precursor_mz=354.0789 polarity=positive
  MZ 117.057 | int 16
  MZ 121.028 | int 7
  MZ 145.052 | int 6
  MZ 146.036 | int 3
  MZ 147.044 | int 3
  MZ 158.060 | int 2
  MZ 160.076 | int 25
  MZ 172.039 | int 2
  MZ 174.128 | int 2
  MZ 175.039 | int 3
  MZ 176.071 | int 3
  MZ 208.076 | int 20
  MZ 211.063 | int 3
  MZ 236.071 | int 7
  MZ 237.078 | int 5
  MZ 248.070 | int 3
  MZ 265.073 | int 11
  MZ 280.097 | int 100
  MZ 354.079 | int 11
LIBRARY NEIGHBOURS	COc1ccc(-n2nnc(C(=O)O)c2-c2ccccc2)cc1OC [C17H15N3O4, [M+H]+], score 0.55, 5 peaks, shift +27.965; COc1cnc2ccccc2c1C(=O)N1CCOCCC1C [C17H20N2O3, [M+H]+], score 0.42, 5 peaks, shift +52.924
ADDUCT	[M+H]+
CANDIDATE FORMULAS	C10H19Cl2F2N3O4 (-1.3 ppm), C19H15NO4S (-1.6 ppm), C18H13FN3O2P (-3.7 ppm), C7H19Cl2FN7O2P (+4.9 ppm); 58 CHNOPSFCl formulas within 5 ppm
FORMULA	C19H15NO4S
PRECURSOR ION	C19H16NO4S+
FRAGMENTS	280.097 C17H14NO3+, 265.073 C16H11NO3+, 160.076 C10H10NO+, 121.028 C7H5O2+, 117.057 C8H7N+
GROUPS	lactam; ketone; methoxy; thioether; benzene ring
SMILES	COc1ccc(N2C=C3C(=O)c4ccccc4OC3SCC2=O)cc1
INSTRUMENT	Orbitrap ID-X, MSn scans merged into one pseudo-MS2
COLLISION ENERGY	NCE 15/20/40/60 merged
